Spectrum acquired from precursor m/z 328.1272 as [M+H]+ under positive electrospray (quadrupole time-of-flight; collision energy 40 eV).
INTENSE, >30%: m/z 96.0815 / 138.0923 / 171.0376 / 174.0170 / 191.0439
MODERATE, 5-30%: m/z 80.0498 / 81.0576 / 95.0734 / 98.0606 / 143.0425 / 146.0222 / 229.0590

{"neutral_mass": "327.1195", "precursor_ion": "C15H17F3N3O2+", "fragments": "191.0439 C7H6F3N2O+, 174.0170 C7H3F3NO+, 96.0815 C6H10N+", "formula": "C15H16F3N3O2", "rdbe": "8", "groups": "amide, pyridine, trifluoromethyl", "name": "N-[2-(3,5-dimethyl-1,2-oxazol-4-yl)propan-2-yl]-6-(trifluoromethyl)pyridine-3-carboxamide", "smiles": "Cc1onc(C)c1C(C)(C)NC(=O)c1ccc(C(F)(F)F)nc1"}
